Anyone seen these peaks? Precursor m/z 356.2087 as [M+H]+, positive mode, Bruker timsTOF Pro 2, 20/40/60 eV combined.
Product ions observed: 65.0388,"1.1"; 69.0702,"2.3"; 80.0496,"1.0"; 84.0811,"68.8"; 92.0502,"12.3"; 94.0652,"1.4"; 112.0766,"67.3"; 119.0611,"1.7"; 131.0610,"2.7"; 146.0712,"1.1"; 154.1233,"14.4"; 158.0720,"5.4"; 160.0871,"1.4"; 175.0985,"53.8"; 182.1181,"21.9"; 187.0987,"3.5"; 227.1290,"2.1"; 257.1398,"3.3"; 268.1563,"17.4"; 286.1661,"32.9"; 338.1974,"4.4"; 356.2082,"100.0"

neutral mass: 355.2008
formula: C19H25N5O2
rdbe: 10
smiles: CCCC(=O)N1CCCC(C(=O)Nc2cnn(Cc3ccccn3)c2)C1
